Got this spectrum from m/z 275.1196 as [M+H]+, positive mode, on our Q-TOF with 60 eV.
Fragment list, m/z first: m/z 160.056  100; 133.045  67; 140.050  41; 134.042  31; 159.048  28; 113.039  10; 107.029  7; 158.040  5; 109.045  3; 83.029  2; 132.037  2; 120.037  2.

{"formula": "C15H15FN2O2", "smiles": "c1cnc2c(CN3CCCC3C(=O)O)cc(F)cc2c1"}
